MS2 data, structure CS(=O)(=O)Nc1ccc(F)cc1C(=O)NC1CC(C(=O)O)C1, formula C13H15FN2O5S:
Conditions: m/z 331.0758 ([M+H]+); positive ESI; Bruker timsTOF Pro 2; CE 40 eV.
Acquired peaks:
216.013:45 179.062:62 165.047:88 164.016:13 152.052:20 151.044:16 150.036:18 138.036:100 137.028:25 123.049:54 122.040:15 98.061:16
